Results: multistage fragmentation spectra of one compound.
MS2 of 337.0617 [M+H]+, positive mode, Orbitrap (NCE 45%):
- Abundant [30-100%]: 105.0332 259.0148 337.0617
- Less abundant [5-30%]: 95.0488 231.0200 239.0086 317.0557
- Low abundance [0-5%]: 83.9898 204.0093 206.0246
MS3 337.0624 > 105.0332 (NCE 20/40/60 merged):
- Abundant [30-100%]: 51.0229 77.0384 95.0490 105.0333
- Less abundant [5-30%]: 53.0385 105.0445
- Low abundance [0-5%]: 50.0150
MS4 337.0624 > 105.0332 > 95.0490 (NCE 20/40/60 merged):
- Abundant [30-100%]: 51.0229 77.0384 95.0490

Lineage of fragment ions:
C16H12F3N2OS+ -(C9H7F3N2S)-> C7H5O+
Neutral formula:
C16H11F3N2OS
Assigned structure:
Cc1cc(C(F)(F)F)nc2sc(C(=O)c3ccccc3)c(N)c12
